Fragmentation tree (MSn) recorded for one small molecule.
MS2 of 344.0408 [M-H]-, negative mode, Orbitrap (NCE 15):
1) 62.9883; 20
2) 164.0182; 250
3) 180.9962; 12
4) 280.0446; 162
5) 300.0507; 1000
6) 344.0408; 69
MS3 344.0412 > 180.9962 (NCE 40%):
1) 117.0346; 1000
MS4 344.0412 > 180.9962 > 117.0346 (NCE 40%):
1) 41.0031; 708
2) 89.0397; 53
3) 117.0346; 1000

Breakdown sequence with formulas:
C14H12F2NO5S- -(C6H7F2NO2)-> C8H5O3S- -(O2S)-> C8H5O-
1. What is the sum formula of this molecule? C14H13F2NO5S
2. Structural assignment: O=C(O)C1CN(S(=O)(=O)c2cc3ccccc3o2)CCC1(F)F
